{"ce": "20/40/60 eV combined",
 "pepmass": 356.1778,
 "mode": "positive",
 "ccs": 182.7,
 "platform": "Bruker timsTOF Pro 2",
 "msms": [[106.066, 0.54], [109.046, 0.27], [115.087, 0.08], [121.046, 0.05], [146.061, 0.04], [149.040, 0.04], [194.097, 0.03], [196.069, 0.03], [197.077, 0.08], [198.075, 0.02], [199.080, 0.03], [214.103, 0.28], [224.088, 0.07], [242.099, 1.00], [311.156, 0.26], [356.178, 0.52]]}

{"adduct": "[M+H]+", "neutral_mass": "355.1696", "fragments": "311.156 C19H20FN2O+, 242.099 C15H13FNO+, 224.088 C15H11FN+, 214.103 C14H13FN+, 146.061 C9H8NO+, 121.046 C8H6F+, 115.087 C5H11N2O+, 109.046 C7H6F+", "formula": "C20H22FN3O2", "rdbe": "11", "groups": "amide; tertiary amine; benzene ring; pyrrolidine; aryl fluoride", "smiles": "NC(=O)C1CCCN1Cc1ccccc1NC(=O)Cc1cccc(F)c1"}
